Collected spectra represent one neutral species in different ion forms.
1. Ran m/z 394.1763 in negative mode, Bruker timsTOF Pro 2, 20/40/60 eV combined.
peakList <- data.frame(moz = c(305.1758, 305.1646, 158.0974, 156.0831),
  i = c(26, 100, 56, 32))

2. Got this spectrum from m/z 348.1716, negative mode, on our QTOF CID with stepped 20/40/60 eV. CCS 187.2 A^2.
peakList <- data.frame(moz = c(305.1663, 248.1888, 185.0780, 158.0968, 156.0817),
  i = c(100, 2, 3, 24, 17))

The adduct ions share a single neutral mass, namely 349.1781 from 394.1763 as [M+HCOO]-; 349.1789 from 348.1716 as [M-H]-.
Predicted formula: C21H23N3O2. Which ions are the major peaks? from the [M-H]- precursor, 305.1663 C20H21N2O-; 158.0968 C11H12N-; 156.0817 C11H10N-. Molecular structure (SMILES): n1(C)cc(CCC(=O)NC(C)(C(N)=O)c2ccccc2)c2ccccc21. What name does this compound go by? 2-[3-(1-methyl-1H-indol-3-yl)propanamido]-2-phenylpropanamide.
